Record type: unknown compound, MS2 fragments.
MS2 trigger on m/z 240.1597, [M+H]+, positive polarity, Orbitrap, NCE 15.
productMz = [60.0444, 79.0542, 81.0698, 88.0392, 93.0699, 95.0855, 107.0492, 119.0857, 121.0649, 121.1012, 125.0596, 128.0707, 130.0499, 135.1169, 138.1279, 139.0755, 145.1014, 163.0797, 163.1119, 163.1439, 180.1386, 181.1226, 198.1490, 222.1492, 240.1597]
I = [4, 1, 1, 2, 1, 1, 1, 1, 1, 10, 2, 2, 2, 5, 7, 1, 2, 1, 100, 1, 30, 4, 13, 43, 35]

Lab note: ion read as [M+H]+, so M = 240.1597 - 1.0073 = 239.1524 Da.
Within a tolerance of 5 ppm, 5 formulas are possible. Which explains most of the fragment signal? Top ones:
C13H21NO3 +1.2 ppm, 98%
C6H21N7OS -1.7 ppm, 2%
C10H22FNO4 -3.6 ppm, 2%
C13H21NO3 accounts for m/z 163.1119 as C11H15O+, something the runner-up C6H21N7OS cannot do.
Assigned: C13H21NO3; ppm error +1.2; rings + double bonds 4.
Assign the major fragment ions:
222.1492 C13H20NO2+, loss of water (H2O)
198.1490 C11H20NO2+, loss of ketene (C2H2O)
180.1386 C11H18NO+, loss of acetic acid (C2H4O2)
163.1119 C11H15O+, loss of C2H7NO2
138.1279 C9H16N+, loss of C4H6O3
135.1169 C10H15+, loss of C3H7NO3
121.1012 C9H13+, loss of C4H9NO3
Here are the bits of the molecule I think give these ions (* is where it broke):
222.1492 *C(=O)CC(CC=CC=CCCC)NC(C)=O
198.1490 *NC(CC=CC=CCCC)CC(=O)O
180.1386 *C(CC=CC=CCCC)NC(C)=O
163.1119 *C(=O)CC(*)CC=CC=CCCC
What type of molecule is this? Organic acids and derivatives > Carboxylic acids and derivatives > Amino acids, peptides, and analogues
Conclusion: (5E,7E)-3-acetamidoundeca-5,7-dienoic acid, C13H21NO3, O=C(O)CC(CC=CC=CCCC)NC(C)=O.
